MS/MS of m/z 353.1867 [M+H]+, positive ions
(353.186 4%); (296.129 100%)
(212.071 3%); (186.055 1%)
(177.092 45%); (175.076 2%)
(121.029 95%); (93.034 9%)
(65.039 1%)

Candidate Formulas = C21H24N2O3 (+2.1 ppm), C18H31ClF2S (-2.5 ppm), C13H29ClN6OS (-5.1 ppm), C18H28N2O3S (-7.5 ppm), C18H25F5O (-8.9 ppm); 47 CHNOPSFCl formulas within 10 ppm
Formula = C21H24N2O3
Precursor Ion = C21H25N2O3+
Fragments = 296.129 C18H18NO3+; 177.092 C11H13O2+; 121.029 C7H5O2+; 93.034 C6H5O+
Smiles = CC(C)COc1ccc(C(=O)Nc2cccc(C(=O)NC3CC3)c2)cc1
Instrument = Bruker timsTOF Pro 2
Collision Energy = 20/40/60 eV combined
Ccs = 203.2
